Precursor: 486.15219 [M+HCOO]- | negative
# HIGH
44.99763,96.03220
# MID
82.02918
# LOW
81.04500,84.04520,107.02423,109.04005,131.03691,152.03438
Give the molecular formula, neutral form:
C22H23N3O7
Which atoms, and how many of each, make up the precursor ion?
C23H24N3O9-
Peak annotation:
82.02918 C4H4NO-
Substructure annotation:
amide; lactam; methoxy; benzene ring
Assigned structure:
COc1cc(NC(=O)C2C3C=CC4(CN(c5cc(C)on5)C(=O)C24)O3)cc(OC)c1OC
Instrument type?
Orbitrap ID-X
Which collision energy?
NCE 60%
